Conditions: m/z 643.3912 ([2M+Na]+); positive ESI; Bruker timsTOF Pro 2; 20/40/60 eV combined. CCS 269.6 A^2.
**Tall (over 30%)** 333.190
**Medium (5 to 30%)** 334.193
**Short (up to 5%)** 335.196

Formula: C15H26N4O3
Precursor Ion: C30H52N8NaO6+
Fragments: 333.190 C15H26N4NaO3+
